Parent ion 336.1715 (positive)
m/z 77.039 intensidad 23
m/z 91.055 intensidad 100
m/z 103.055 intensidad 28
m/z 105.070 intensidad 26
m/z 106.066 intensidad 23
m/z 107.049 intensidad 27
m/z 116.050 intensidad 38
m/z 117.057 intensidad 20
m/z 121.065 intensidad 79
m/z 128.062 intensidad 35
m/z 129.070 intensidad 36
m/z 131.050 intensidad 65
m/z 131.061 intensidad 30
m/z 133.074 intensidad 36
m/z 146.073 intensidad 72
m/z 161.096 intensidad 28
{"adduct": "[M+H]+", "candidate_formulas": "C14H26ClF4NO (+1.0 ppm), C20H21N3O2 (+2.5 ppm), C12H25F4N3OS (-3.6 ppm), C15H22ClN7 (+5.1 ppm), C14H26ClN3O4 (+9.1 ppm); 37 CHNOPSFCl formulas within 10 ppm", "formula": "C20H21N3O2", "diagnostic_ions": "91.055 = benzyl/tropylium", "smiles": "c12cc[nH]c1ccc(NC(=O)N1CCCC1c1cccc(OC)c1)c2", "instrument": "Bruker timsTOF Pro 2", "collision_energy": "60 eV", "ccs": "183.0"}
